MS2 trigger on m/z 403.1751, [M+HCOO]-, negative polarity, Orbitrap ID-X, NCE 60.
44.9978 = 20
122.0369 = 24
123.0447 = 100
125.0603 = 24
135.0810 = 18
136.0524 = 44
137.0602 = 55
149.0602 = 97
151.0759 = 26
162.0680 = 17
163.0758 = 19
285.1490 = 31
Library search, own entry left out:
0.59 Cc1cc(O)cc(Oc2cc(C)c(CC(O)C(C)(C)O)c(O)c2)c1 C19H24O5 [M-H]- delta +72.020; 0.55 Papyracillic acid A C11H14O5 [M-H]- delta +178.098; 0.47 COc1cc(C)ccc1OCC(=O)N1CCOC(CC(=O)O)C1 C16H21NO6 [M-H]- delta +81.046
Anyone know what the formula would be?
C21H26O5
What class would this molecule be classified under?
Steroids and steroid derivatives / Hydroxysteroids
Which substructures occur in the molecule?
ketone; alcohol; steroid-type tetracycle
Assigned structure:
CC12C=CC(=O)C=C1CCC1C2C(=O)CC2(C)C1CCC2(O)C(=O)CO
Structure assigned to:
prednisone
